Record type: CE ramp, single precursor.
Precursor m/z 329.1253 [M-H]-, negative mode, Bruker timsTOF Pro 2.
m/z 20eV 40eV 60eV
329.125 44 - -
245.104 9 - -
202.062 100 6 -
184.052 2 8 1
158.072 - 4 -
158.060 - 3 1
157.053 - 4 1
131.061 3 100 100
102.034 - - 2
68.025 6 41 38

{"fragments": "68.025 C2H2N3-", "formula": "C16H18N4O4", "smiles": "O=C(O)CC1CN(C(=O)c2ccccc2Cn2cncn2)CCO1"}
